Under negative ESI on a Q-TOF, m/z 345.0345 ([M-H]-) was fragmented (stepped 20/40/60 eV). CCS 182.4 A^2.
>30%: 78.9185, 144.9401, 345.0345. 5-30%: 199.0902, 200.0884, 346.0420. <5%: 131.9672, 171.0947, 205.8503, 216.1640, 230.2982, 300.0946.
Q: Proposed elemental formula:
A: C15H15BrN4O
Q: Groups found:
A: amide; benzene ring; indole; pyrazole; aryl bromide
Q: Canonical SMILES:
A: Cc1ccc2c(CCNC(=O)c3[nH]ncc3Br)c[nH]c2c1
